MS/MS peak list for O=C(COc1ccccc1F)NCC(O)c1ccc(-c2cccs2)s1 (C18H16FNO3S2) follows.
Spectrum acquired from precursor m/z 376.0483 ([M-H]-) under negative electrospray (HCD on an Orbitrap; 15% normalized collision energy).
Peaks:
# intense [over 30%]
190.0499, 75.0081
# moderate [5 to 30%]
164.9828, 298.0355, 111.0245, 252.9989, 206.9932, 162.0549
